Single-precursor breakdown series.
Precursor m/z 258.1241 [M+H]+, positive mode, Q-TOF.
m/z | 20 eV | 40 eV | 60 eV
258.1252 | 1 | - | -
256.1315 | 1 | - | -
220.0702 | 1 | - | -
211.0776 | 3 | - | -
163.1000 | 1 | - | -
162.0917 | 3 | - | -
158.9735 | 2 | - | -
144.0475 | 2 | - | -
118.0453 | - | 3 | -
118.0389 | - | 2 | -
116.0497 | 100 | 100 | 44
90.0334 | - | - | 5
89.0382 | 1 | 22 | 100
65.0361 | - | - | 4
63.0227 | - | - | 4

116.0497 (C8H6N+) dominates at low energy and 89.0382 (C7H5+) at high energy.
Q: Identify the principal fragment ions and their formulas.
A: 116.0497 C8H6N+, 89.0382 C7H5+
Q: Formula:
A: C14H15N3O2
Q: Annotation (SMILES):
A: CC(C)(C)c1noc(=O)n1Cc1ccc(C#N)cc1
Q: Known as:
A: 4-[(3-tert-butyl-5-oxo-4,5-dihydro-1,2,4-oxadiazol-4-yl)methyl]benzonitrile
